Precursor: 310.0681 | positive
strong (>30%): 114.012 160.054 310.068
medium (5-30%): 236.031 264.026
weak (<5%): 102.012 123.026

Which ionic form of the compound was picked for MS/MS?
[M+H]+
Formula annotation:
C13H15N3O2S2
Compound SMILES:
CCOCc1nnc(NC(=O)CSc2ccccc2)s1
Instrument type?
Orbitrap ID-X
CE:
20% (normalized)
